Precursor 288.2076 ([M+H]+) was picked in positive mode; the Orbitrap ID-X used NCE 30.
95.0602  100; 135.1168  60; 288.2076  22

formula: C17H25N3O
smiles: C1C2CC3CC1CC(C(=O)N(C)Cc1nccn1C)(C3)C2
